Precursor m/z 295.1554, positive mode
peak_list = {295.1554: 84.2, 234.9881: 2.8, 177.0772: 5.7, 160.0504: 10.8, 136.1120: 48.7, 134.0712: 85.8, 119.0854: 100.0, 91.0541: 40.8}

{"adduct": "[M+H]+", "formula": "C17H18N4O", "smiles": "c1c(NC(=O)NCC(C)c2ccccc2)ccc2[nH]ncc12", "instrument": "Orbitrap ID-X", "collision_energy": "20% (normalized)"}
